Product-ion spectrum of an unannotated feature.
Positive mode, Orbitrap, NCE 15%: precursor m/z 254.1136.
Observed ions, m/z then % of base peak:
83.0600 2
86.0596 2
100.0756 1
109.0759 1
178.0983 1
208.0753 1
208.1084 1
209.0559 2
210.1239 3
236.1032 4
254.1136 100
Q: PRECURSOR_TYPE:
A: [M+H]+
Q: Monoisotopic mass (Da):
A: 253.1063
Q: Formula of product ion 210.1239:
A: C10H16N3O2+
Q: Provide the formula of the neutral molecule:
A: C11H15N3O4
Q: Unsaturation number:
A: 6
Q: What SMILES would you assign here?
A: CCN1C(=O)COC(C(=O)O)C1c1ccnn1C
